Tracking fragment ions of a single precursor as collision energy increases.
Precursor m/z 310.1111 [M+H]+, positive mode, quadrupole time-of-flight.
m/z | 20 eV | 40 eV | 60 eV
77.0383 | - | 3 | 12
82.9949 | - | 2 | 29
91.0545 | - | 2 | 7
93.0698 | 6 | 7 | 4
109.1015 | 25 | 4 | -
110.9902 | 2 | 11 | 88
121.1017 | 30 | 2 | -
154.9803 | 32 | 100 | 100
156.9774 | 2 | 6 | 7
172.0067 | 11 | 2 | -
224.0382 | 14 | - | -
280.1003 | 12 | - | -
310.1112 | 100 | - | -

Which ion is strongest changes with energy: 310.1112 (C15H20NO4S+) at the low end, 154.9803 (C6H3O3S+) at the high end.
Fragments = 280.1003 C14H18NO3S+, 224.0382 C10H10NO3S+, 172.0067 C6H6NO3S+, 154.9803 C6H3O3S+, 121.1017 C9H13+, 110.9902 C5H3OS+, 109.1015 C8H13+, 82.9949 C4H3S+
Formula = C15H19NO4S
Smiles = O=C(O)c1ccc(C(=O)N2CCCC2C2CCOCC2)s1
